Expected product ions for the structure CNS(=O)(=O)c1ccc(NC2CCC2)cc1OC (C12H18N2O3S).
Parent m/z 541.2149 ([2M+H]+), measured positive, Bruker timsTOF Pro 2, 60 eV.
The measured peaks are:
s, above 30% of base peak: 146.097 [C10H12N+]	164.071	192.102 | m, 5-30%: 92.050 [C6H6N+]	117.058 [C8H7N+]	118.065 [C8H8N+]	131.074 [C9H9N+]	138.055	186.023 [C7H8NO3S+] | w, below 5%: 120.081 [C8H10N+]	148.076 [C9H10NO+]
